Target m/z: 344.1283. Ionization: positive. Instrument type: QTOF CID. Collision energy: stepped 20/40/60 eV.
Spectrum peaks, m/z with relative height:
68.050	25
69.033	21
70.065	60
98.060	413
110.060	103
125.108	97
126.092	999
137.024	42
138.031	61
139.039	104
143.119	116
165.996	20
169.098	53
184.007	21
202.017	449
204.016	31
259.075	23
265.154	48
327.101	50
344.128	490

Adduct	[M+H]+
Formula	C14H21N3O5S
Smiles	Cc1oc(C)c(S(N)(=O)=O)c1C(=O)NCCCN1CCCC1=O
